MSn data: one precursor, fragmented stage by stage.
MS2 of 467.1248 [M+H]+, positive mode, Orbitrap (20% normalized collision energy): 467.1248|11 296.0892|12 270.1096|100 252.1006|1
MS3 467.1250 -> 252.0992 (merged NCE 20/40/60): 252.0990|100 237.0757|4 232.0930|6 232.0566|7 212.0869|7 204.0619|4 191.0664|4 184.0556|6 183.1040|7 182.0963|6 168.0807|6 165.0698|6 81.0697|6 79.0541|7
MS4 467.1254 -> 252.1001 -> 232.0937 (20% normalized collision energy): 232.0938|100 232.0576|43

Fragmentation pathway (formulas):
C22H22F3N2O4S+ -(C8H9NO4S)-> C14H13F3N+ -(FH)-> C14H12F2N+
FORMULA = C22H21F3N2O4S
SMILES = Cc1c(C(=O)Nc2ccc(S(C)(=O)=O)cc2)cn(CCO)c1-c1ccccc1C(F)(F)F
NAME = Esaxerenone
